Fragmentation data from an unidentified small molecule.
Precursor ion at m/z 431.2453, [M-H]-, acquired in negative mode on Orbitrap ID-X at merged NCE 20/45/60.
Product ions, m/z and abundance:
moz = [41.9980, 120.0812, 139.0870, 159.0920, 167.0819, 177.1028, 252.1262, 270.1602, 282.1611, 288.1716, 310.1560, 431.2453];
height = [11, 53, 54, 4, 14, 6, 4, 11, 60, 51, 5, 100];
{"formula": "C26H32N4O2", "smiles": "Cc1cc(C)cc(NC(=O)CN2CCC(C(=O)NCCc3c[nH]c4ccccc34)CC2)c1"}
